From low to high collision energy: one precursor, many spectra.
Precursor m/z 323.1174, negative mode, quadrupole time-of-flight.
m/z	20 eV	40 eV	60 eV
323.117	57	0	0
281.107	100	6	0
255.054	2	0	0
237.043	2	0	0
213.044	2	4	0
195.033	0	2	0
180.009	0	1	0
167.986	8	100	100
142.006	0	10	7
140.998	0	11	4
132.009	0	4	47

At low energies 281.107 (C14H18ClN2O2-) dominates the spectrum; 167.986 (C7H3ClNO2-) does so at high energies.
Which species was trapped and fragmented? [M-H]-. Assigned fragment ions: 281.107 C14H18ClN2O2-, 167.986 C7H3ClNO2-, 132.009 C7H2NO2-. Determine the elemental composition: C16H21ClN2O3. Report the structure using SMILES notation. CC(=O)N(C)CC(=O)Nc1cc(Cl)ccc1OCC1CCC1. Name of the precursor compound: N-[5-chloro-2-(cyclobutylmethoxy)phenyl]-2-(N-methylacetamido)acetamide.
